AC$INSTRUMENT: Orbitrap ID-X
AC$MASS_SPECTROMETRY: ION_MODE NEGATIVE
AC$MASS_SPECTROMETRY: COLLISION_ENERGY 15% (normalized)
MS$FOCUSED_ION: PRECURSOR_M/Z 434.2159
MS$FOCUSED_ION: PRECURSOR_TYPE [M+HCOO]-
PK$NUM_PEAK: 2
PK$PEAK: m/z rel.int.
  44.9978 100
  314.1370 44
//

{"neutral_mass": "389.2175", "candidate_formulas": "C18H32F5NS (+0.3 ppm), C18H27N7O3 (+0.4 ppm), C14H31F3N5O2P (+2.4 ppm), C23H32FNOS (-3.0 ppm); 24 CHNOPSFCl formulas within 5 ppm", "formula": "C18H27N7O3", "fragments": "314.1370 C14H16N7O2-, 44.9978 CHO2-", "groups": "amide; carbamate; pyrrolidine", "smiles": "CC(NC(=O)OC(C)(C)C)C(=O)NCc1nnc2ccc(N3CCCC3)nn12"}
